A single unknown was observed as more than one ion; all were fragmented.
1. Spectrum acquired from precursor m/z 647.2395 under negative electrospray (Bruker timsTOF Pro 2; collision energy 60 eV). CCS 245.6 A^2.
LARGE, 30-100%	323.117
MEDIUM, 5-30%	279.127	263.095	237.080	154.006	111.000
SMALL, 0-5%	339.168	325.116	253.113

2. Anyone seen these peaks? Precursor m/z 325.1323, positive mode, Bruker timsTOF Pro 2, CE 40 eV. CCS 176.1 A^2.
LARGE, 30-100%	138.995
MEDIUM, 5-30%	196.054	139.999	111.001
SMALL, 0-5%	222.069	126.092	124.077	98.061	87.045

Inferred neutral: 324.1234 from 647.2395 as [2M-H]-; 324.1250 from 325.1323 as [M+H]+
Proposed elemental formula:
C16H21ClN2O3
What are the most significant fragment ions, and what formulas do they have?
from the [M+H]+ precursor, 196.054 C10H11ClNO+; 138.995 C7H4ClO+; 111.001 C6H4Cl+
Canonical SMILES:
O=C(O)CCCN1CCCN(C(=O)c2ccc(Cl)cc2)CC1
